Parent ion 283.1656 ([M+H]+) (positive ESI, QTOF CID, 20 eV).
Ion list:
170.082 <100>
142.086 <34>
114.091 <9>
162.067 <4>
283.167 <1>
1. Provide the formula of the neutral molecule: C14H22N2O4
2. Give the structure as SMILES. C1OCCC12CN(C(=O)CN1CCCCC(O)C1=O)C2
